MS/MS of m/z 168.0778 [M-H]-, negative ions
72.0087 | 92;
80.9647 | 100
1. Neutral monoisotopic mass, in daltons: 169.0851
2. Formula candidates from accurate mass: C7H11N3O2 (-0.3 ppm)
3. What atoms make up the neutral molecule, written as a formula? C7H11N3O2
4. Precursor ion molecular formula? C7H10N3O2-
5. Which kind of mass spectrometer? Orbitrap ID-X
6. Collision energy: NCE 60%
